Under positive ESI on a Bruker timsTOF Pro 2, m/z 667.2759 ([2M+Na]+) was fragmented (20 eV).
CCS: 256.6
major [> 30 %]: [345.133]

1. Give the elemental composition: C18H18N4O2
2. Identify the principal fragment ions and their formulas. 345.133 C18H18N4NaO2+
